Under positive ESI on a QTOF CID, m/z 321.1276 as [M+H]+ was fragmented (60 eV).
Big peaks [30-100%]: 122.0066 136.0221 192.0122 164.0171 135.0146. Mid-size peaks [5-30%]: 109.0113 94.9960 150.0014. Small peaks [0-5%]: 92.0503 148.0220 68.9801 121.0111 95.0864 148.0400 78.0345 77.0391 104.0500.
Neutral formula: C16H20N2O3S. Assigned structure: CC1(C)CCC(CNC(=O)c2ccc3c(c2)SCC(=O)N3)O1.
